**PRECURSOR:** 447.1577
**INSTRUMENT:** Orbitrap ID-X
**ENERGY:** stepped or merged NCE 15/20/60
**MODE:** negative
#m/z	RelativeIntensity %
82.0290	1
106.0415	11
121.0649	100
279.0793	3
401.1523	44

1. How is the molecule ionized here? [M+HCOO]-
2. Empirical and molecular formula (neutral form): C21H26N2O4S
3. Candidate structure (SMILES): CCc1ccc(OCCCNS(=O)(=O)c2ccc(C3CNC(=O)C3)cc2)cc1
4. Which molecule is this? N-[3-(4-ethylphenoxy)propyl]-4-(5-oxopyrrolidin-3-yl)benzenesulfonamide
